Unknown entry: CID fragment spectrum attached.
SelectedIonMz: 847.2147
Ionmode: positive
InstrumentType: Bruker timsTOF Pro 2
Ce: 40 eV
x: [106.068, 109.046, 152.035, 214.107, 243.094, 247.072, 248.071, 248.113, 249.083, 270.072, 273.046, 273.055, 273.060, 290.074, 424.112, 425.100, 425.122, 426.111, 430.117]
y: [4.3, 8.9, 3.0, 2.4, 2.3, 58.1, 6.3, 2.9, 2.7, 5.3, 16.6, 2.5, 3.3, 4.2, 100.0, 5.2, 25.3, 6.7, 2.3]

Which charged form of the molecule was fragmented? [2M+H]+. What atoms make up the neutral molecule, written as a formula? C22H18FN3O3S. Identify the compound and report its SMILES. c1(C(NC(=O)c2cc3c(C)nn(Cc4ccc(F)cc4)c3s2)C(=O)O)ccccc1.
